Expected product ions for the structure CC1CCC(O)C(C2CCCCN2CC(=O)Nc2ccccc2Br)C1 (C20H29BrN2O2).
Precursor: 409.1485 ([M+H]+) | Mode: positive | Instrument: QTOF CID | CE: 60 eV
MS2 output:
(82.0657 28) <C5H8N+> | (91.0554 30) <C7H7+> | (93.0720 20) | (96.0817 29) <C6H10N+> | (97.0892 27) <C6H11N+> | (98.0987 100) | (105.0705 43) <C8H9+> | (109.1021 26) <C8H13+> | (134.0957 17) <C9H12N+> | (183.9747 35) <C7H7BrN+> | (192.1730 27) <C13H22N+> | (210.1859 20) <C13H24NO+>.
CCS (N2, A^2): 192.2
